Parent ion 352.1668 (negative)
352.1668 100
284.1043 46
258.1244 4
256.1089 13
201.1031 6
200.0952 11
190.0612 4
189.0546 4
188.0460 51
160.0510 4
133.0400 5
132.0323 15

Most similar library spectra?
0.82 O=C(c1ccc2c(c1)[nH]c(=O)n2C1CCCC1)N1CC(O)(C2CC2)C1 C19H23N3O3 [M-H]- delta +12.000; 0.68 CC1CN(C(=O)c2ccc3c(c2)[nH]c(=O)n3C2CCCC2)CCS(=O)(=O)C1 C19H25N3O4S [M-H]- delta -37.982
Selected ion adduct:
[M-H]-
What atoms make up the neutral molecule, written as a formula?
C20H23N3O3
MS2 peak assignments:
284.1043 C15H14N3O3-, 188.0460 C9H6N3O2-, 132.0323 C7H4N2O-
Annotation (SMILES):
Cc1ccoc1CN(C)C(=O)c1ccc2c(c1)[nH]c(=O)n2C1CCCC1
MS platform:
Orbitrap ID-X
Energy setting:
merged NCE 20/45/60
